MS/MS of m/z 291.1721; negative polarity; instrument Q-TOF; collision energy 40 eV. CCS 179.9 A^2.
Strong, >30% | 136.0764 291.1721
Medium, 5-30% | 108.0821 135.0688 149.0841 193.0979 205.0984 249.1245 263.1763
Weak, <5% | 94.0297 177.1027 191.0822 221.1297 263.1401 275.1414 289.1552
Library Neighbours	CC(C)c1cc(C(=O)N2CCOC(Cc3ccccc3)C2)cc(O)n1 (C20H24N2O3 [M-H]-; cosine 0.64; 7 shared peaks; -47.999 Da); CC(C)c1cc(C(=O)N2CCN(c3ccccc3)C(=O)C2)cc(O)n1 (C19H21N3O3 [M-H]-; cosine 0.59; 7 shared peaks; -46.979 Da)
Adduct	[M-H]-
Formula	C16H24N2O3
Fragments	249.1245 C13H17N2O3-, 205.0984 C11H13N2O2-, 136.0764 C8H10NO-, 135.0688 C8H9NO-, 108.0821 C7H10N-
Smiles	CC(C)c1cc(C(=O)N(C)CC2CCCOC2)cc(O)n1
Name	2-hydroxy-N-methyl-N-[(oxan-3-yl)methyl]-6-(propan-2-yl)pyridine-4-carboxamide
